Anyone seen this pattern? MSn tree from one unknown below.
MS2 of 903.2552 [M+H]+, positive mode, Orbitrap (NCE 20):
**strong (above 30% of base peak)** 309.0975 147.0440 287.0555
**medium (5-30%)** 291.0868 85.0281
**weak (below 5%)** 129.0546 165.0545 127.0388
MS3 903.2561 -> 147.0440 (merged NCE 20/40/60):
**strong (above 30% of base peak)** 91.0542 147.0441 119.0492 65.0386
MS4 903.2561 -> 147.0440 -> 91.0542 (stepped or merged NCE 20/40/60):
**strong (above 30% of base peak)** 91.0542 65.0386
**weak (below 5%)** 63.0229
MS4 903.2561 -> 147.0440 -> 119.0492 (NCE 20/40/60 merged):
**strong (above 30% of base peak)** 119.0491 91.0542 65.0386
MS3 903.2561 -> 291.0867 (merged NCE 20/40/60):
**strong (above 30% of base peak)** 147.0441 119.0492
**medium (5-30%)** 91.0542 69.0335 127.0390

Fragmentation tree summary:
C42H47O22+ -(C33H40O20)-> C9H7O2+ -(C2O2)-> C7H7+
C42H47O22+ -(C33H40O20)-> C9H7O2+ -(CO)-> C8H7O+
C42H47O22+ -(C27H32O16)-> C15H15O6+
FORMULA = C42H46O22
CLASS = Flavonoids / Flavonoid glycosides
NP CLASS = Shikimates and Phenylpropanoids > Flavonoids > Flavonols
SMILES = C1(OC2OC(C)C(O)C(O)C2O)C(Oc2c(-c3ccc(O)cc3)oc3cc(OC4OC(CO)C(O)C(O)C4OC(=O)C=Cc4ccc(O)cc4)cc(O)c3c2=O)OC(CO)C(O)C1O
REPORTED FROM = Allium ursinum
